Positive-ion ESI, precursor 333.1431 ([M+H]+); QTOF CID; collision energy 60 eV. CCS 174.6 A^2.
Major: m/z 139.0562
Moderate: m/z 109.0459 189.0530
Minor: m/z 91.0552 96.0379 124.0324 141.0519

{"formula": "C15H19F3N2O3", "smiles": "CCC1(O)CN(C(=O)NC(c2ccc(OC)cc2)C(F)(F)F)C1"}
